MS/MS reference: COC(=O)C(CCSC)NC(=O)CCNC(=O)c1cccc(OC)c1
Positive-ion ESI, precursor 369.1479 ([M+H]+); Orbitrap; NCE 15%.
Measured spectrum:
productMz <- c(104.053, 135.044, 164.074, 206.081, 337.122, 369.148)
i <- c(4, 4, 24, 100, 4, 8)
